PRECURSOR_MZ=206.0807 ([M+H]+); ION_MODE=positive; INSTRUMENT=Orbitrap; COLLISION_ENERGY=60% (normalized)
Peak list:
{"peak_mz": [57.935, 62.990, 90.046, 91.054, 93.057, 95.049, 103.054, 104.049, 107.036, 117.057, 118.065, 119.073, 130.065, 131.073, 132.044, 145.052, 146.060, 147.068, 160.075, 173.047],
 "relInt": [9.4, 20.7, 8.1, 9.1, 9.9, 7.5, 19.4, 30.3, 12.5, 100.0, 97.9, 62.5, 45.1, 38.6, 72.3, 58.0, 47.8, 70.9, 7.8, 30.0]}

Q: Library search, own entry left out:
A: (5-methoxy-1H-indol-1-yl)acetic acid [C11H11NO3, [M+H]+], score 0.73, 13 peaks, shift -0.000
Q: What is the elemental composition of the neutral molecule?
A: C11H11NO3
Q: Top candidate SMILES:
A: COc1ccc2[nH]c(C)c(C(=O)O)c2c1
